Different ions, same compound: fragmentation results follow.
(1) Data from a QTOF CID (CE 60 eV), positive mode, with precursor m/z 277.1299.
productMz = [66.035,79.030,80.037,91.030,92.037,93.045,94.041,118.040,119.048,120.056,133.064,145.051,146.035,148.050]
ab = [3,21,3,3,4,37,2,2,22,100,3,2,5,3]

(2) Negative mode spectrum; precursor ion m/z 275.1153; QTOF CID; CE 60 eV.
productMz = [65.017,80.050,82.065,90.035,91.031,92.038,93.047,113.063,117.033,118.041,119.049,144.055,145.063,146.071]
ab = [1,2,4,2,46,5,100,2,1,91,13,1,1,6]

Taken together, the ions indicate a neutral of 276.1226 from 277.1299 as [M+H]+; 276.1226 from 275.1153 as [M-H]-.
FORMULA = C13H16N4O3
FRAGMENTS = from the [M-H]- precursor, 118.041 C6H4N3-, 82.065 C5H8N-
SMILES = CCCCC(NC(=O)c1cnc2cccnn12)C(=O)O
